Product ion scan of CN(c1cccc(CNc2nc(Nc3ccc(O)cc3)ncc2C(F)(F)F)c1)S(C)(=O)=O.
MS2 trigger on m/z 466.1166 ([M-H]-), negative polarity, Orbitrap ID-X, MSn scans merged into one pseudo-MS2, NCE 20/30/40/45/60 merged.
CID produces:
132.0323 55
133.0402 76
325.0953 26
326.1031 100
327.1111 66
346.1092 43
388.1368 36
466.1143 61
